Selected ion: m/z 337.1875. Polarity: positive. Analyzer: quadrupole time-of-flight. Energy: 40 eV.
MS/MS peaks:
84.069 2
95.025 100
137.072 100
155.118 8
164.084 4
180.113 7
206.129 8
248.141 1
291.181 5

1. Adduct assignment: [M+H]+
2. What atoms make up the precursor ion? C16H25N4O4+
3. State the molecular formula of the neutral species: C16H24N4O4
4. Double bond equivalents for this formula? 7
5. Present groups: carboxylic acid; amide; tertiary amine; piperazine; pyrazole
6. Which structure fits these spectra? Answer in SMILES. CC(C)n1ccc(C(=O)N2CCN(C3(C(=O)O)CCOC3)CC2)n1
